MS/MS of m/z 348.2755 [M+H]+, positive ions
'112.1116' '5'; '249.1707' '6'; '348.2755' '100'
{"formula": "C19H33N5O", "smiles": "C1CCCCN(CC2CCCN(CC(=O)Nc3cc(C)nn3C)C2)C1", "instrument": "Orbitrap ID-X", "collision_energy": "20% (normalized)"}
